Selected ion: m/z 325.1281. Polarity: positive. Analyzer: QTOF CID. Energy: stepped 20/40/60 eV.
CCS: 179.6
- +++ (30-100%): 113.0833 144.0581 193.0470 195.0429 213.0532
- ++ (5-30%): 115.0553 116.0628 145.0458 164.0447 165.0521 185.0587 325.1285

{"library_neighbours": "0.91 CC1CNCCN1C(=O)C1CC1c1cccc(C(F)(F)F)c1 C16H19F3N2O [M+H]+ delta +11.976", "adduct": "[M+H]+", "candidate_formulas": "C17H24O2S2 (-2.9 ppm), C15H15F3N4O (+3.2 ppm), C7H19F3N6O3S (+5.2 ppm), C13H20N6S2 (+5.4 ppm), C11H22FN4O2PS (+7.1 ppm); 52 CHNOPSFCl formulas within 10 ppm", "formula": "C15H15F3N4O", "rdbe": "9", "smiles": "CN(Cc1nnc[nH]1)C(=O)C1CC1c1cccc(C(F)(F)F)c1"}
